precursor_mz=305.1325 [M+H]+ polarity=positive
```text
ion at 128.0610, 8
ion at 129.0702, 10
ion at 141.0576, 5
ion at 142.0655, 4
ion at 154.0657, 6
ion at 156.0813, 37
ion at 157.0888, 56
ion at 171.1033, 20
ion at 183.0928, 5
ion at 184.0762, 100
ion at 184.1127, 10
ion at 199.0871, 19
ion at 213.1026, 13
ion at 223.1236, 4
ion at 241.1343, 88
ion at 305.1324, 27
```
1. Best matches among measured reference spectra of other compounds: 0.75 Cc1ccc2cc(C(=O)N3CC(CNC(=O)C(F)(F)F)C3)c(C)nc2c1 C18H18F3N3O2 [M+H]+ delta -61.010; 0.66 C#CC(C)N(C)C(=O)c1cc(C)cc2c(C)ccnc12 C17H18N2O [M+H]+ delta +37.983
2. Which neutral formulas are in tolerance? C16H20N2O2S (+2.2 ppm), C14H22FO4P (+4.1 ppm), C11H18F2N6S (-9.7 ppm); 42 CHNOPSFCl formulas within 10 ppm
3. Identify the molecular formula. C16H20N2O2S
4. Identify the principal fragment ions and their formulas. 241.1343 C15H17N2O+, 213.1026 C13H13N2O+, 199.0871 C12H11N2O+, 184.0762 C12H10NO+, 183.0928 C12H11N2+, 157.0888 C11H11N+, 156.0813 C11H10N+, 154.0657 C11H8N+
5. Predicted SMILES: Cc1cc(C(=O)NCCCS(C)=O)c2nccc(C)c2c1
6. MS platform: Bruker timsTOF Pro 2
7. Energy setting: stepped 20/40/60 eV
8. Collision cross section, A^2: 169.7
